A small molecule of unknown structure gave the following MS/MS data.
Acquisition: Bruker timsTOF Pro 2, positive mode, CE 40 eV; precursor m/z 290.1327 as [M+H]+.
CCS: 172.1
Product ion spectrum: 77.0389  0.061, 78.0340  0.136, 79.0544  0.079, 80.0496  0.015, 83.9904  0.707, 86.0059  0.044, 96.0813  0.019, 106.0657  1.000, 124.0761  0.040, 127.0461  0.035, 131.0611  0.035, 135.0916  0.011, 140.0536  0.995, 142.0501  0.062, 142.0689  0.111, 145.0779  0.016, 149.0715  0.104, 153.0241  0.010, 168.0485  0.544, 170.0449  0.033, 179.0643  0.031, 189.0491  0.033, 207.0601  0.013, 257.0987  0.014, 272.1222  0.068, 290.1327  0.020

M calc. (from [M+H]+): 290.1327 - 1.0073 = 289.1254 Da
With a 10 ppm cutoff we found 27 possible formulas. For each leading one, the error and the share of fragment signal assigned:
C15H19N3OS +1.9 ppm, 97%
C12H20FN3O2S -2.1 ppm, 97%
C13H24NO2PS -3.8 ppm, 91%
C14H24ClNOS -4.5 ppm, 91%
Fragment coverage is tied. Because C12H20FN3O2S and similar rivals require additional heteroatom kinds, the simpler C15H19N3OS is chosen (+1.9 ppm; RDBE 8).
Here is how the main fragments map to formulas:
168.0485 C8H10NOS+, loss of C7H10N2
140.0536 C7H10NS+, loss of C8H10N2O
106.0657 C7H8N+, loss of C8H12N2OS
83.9904 C3H2NS+, loss of C12H18N2O
78.0340 C5H4N+, loss of C10H16N2OS
Candidate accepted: CCc1cccnc1NC(=O)c1cnc(C(C)(C)C)s1, C15H19N3OS.
